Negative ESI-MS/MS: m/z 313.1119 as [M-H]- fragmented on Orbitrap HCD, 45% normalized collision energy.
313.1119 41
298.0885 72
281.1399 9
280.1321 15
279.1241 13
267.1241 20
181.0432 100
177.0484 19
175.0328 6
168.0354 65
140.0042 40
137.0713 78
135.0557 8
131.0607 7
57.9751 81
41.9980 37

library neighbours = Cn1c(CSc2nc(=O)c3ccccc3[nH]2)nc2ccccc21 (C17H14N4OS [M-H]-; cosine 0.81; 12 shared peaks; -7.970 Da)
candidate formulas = C13H16F2N4O3 (+0.4 ppm), C8H22N6O3S2 (-1.0 ppm), C16H18N4OS (-3.0 ppm), C8H20ClFN8S (-4.0 ppm); 23 CHNOPSFCl formulas within 5 ppm
formula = C16H18N4OS
fragments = 298.0885 C15H14N4OS-, 181.0432 C8H9N2OS-, 137.0713 C7H9N2O-
smiles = CCCc1cc(=O)nc(SCc2nc3ccccc3n2C)[nH]1
